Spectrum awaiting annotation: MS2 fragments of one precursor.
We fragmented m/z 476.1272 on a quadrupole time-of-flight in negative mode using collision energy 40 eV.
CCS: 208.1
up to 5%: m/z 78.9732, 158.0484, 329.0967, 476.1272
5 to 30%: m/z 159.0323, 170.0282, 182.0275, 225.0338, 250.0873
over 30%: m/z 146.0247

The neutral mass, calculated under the [M-H]- assumption, is 476.1272 + 1.0073 = 477.1345 Da.
Elemental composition C25H23N3O5S (-2.9 ppm, RDBE 16), picked from 332 formulas within 10 ppm.
Main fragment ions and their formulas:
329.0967 C17H17N2O3S-, loss of C8H5NO2
250.0873 C16H12NO2-, loss of C9H10N2O3S
225.0338 C9H9N2O3S-, loss of C16H13NO2
182.0275 C8H8NO2S-, loss of C17H14N2O3
170.0282 C7H8NO2S-, loss of C18H14N2O3
146.0247 C8H4NO2-, loss of C17H18N2O3S
78.9732 HNO2S-, loss of C25H21N2O3
Here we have 2-(1,3-dioxo-2,3-dihydro-1H-isoindol-2-yl)-3-phenyl-N-[2-(4-sulfamoylphenyl)ethyl]propanamide, C25H23N3O5S, whose SMILES is NS(=O)(=O)c1ccc(CCNC(=O)C(Cc2ccccc2)N2C(=O)c3ccccc3C2=O)cc1.
Spatial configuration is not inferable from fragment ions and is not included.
